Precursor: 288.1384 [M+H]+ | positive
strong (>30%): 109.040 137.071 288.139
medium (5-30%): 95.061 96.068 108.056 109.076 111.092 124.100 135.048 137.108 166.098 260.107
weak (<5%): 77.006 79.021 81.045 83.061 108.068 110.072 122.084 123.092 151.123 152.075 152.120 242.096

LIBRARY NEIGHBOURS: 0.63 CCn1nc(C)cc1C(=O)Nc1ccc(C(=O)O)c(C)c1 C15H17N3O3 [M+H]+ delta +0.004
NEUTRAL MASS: 287.1304
CANDIDATE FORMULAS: C12H19ClFN5 (-0.6 ppm), C9H22FN3O4S (-1.3 ppm), C12H21N3O3S (+2.7 ppm); 26 CHNOPSFCl formulas within 10 ppm
FORMULA: C12H21N3O3S
FRAGMENTS: 137.071 C7H9N2O+; 109.040 C5H5N2O+; 96.068 C5H8N2+
GROUPS: amide, sulfone, pyrazole
SMILES: CCn1nc(C)cc1C(=O)NC(C)CS(=O)(=O)CC
INSTRUMENT: Bruker timsTOF Pro 2
COLLISION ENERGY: stepped 20/40/60 eV
CCS: 167.4
